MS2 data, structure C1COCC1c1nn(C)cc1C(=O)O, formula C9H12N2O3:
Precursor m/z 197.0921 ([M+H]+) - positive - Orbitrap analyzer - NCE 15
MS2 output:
MZ=133.0762|INT=386; MZ=151.0868|INT=211; MZ=179.0818|INT=1000; MZ=197.0924|INT=88.
